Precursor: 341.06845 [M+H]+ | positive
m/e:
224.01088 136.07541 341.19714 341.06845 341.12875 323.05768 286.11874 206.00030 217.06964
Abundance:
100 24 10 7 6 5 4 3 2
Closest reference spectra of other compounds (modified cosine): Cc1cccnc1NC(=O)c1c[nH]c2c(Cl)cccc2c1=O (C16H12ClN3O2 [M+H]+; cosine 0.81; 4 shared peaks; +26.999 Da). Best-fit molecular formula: C18H13ClN2O3. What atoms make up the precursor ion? C18H14ClN2O3+. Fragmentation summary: 323.05768 C18H12ClN2O2+; 136.07541 C8H10NO+. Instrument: Orbitrap ID-X. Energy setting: NCE 20.
